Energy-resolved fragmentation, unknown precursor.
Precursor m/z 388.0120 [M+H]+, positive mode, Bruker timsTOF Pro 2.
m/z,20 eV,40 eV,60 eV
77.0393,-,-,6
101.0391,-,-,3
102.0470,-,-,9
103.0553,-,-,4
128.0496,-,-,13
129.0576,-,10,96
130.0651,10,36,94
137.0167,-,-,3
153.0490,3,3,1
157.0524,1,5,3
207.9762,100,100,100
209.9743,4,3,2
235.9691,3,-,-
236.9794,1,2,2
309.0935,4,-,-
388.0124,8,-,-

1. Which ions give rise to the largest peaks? 207.9762 C9H7BrN+; 130.0651 C9H8N+; 129.0576 C9H7N+; 128.0496 C9H6N+
2. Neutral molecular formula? C17H14BrN3OS
3. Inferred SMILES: CCc1cc(C#N)c(NC(=O)Cc2c[nH]c3cc(Br)ccc23)s1
